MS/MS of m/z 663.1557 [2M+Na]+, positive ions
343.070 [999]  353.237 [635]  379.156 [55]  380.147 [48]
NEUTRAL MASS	320.0831
FORMULA	C15H16N2O4S
PRECURSOR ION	C30H32N4NaO8S2+
INSTRUMENT	Bruker timsTOF Pro 2
COLLISION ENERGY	40 eV
CCS	249.2
